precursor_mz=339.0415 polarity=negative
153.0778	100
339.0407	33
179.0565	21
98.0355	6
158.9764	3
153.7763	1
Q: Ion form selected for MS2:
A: [M-H]-
Q: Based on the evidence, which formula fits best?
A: C14H14Cl2N4O2
Q: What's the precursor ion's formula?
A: C14H13Cl2N4O2-
Q: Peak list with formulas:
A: 179.0565 C7H7N4O2-; 153.0778 C6H9N4O-; 98.0355 C3H4N3O-
Q: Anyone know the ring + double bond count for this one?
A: 9
Q: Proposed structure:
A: O=C(Cc1cc(Cl)ccc1Cl)NC1CCOC1c1ncn[nH]1
Q: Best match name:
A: 2-(2,5-dichlorophenyl)-N-[(2R,3S)-2-(1H-1,2,4-triazol-5-yl)oxolan-3-yl]acetamide
Q: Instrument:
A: Bruker timsTOF Pro 2
Q: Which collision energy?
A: 20 eV
Q: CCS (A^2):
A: 246.9
